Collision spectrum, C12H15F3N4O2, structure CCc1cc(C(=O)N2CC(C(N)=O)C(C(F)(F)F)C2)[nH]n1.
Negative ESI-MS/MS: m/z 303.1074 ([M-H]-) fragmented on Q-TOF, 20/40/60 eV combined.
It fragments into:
303.107	13	C12H14F3N4O2-
283.101	61	C12H13F2N4O2-
263.095	100	C12H12FN4O2-
243.089	89	C12H11N4O2-
240.095	3	C11H12F2N3O-
220.089	29	C11H11FN3O-
200.083	18	C11H10N3O-
199.099	5	C11H11N4-
141.046	35	C6H6FN2O-
139.051	3	C6H7N2O2-
138.067	41	C6H8N3O-
121.040	57	C6H5N2O-
120.057	14	C6H6N3-
117.046	4
112.020	4
105.033	3
95.062	3	C5H7N2-
94.028	4	C5H4NO-
93.035	4
CCS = 174.0
